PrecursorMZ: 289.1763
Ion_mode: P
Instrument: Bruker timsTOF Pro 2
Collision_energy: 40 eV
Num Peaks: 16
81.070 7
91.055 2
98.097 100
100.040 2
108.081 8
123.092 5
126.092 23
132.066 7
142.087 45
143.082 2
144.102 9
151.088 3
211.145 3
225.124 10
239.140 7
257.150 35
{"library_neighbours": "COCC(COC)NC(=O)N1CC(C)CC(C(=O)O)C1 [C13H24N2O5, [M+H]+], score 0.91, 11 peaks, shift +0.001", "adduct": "[M+H]+", "formula": "C13H24N2O5", "fragments": "257.150 C12H21N2O4+; 225.124 C11H17N2O3+; 144.102 C7H14NO2+; 142.087 C7H12NO2+; 132.066 C5H10NO3+; 126.092 C7H12NO+; 108.081 C7H10N+; 98.097 C6H12N+", "rdbe": "3", "name": "1-[(1,3-dimethoxypropan-2-yl)carbamoyl]-4-methylpiperidine-3-carboxylic acid", "smiles": "COCC(COC)NC(=O)N1CCC(C)C(C(=O)O)C1"}
